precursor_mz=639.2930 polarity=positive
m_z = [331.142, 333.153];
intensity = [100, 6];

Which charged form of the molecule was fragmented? [2M+Na]+. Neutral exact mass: 308.1525. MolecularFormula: C19H20N2O2. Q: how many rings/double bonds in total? 11. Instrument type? Bruker timsTOF Pro 2. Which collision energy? 20/40/60 eV combined. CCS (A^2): 249.6.
